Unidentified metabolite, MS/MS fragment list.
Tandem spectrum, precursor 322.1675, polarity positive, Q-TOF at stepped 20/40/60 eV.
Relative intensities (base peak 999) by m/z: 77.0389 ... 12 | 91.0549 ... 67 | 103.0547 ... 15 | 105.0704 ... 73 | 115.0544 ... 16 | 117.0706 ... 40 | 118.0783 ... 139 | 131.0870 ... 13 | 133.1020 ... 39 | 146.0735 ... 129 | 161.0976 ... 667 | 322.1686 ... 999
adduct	[M+H]+
formula	C18H19N5O
smiles	c1(-n2cc(NC(=O)c3ccc(C(C)(C)C)cc3)cn2)ncccn1
name	4-tert-butyl-N-[1-(pyrimidin-2-yl)-1H-pyrazol-4-yl]benzamide
